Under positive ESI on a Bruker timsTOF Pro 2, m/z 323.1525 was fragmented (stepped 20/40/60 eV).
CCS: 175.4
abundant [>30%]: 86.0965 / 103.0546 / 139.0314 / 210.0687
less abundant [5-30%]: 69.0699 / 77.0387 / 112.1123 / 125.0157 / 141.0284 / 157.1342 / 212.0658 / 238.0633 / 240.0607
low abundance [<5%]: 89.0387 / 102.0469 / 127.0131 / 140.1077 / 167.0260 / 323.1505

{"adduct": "[M+H]+", "formula": "C17H23ClN2O2", "groups": "amide, benzene ring, aryl chloride", "smiles": "CC(NC(=O)CCc1ccccc1Cl)C(=O)NC1CCCC1"}
